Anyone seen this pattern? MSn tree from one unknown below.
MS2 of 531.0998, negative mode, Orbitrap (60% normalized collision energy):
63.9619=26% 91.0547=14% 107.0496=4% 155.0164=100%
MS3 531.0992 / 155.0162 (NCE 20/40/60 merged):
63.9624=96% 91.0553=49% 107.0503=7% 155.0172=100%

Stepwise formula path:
C25H24ClN2O7S-, minus C18H17ClN2O5 gives C7H7O2S-
How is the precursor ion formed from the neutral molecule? [M+HCOO]-. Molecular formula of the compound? C24H23ClN2O5S. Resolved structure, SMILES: Cc1ccc(S(=O)(=O)N(CC(=O)Nc2ccc3c(c2)OCCO3)Cc2ccc(Cl)cc2)cc1. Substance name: 2-{(4-chlorobenzyl)[(4-methylphenyl)sulfonyl]amino}-N-(2,3-dihydro-1,4-benzodioxin-6-yl)acetamide.
